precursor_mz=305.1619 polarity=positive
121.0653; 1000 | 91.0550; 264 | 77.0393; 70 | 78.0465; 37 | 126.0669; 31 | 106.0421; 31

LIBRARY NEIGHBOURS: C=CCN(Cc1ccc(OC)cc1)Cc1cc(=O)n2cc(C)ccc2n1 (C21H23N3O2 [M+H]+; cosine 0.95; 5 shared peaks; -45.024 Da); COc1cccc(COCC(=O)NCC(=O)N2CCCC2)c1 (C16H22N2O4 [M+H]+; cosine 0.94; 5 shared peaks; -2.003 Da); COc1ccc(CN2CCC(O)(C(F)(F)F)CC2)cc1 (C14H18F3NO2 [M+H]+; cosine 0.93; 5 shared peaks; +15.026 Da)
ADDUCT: [M+H]+
NEUTRAL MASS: 304.1535
FORMULA: C15H20N4O3
GROUPS: amide, methoxy, benzene ring
SMILES: n1c(C)n(C)c(=O)n1CC(=O)N(C)Cc1cccc(OC)c1
INSTRUMENT: Bruker timsTOF Pro 2
COLLISION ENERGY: 40 eV
CCS: 173.5
